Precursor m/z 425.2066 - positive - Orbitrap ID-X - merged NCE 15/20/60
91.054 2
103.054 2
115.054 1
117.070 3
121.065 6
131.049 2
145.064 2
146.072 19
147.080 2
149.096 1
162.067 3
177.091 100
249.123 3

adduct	[M+H]+
formula	C24H28N2O5
precursor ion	C24H29N2O5+
fragments	177.091 C11H13O2+, 146.072 C10H10O+, 121.065 C8H9O+, 117.070 C9H9+
smiles	COCCn1ccc2c(OCC(=O)NC3CCc4cc(OC)c(OC)cc43)cccc21
name	N-(5,6-dimethoxy-2,3-dihydro-1H-inden-1-yl)-2-{[1-(2-methoxyethyl)-1H-indol-4-yl]oxy}acetamide
